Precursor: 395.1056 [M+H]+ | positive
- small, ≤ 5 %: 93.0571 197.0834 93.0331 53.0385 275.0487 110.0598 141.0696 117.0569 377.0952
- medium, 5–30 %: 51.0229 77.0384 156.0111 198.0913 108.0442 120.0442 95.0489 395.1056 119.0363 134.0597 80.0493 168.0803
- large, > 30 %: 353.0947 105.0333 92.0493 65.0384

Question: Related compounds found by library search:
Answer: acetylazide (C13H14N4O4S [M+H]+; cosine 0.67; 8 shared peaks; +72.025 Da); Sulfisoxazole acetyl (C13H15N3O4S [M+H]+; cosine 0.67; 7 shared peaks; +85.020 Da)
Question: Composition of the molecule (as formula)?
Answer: C21H18N2O4S
Question: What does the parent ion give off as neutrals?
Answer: C2H2O (ketene) to 353.0947
Question: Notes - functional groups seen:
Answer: amide; ketone; aniline nitrogen; sulfonamide; benzene ring
Question: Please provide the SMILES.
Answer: CC(=O)Nc1ccc(S(=O)(=O)Nc2ccc(C(=O)c3ccccc3)cc2)cc1
Question: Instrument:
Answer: Orbitrap ID-X, MSn scans merged into one pseudo-MS2
Question: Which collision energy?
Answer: stepped or merged NCE 20/30/40/60
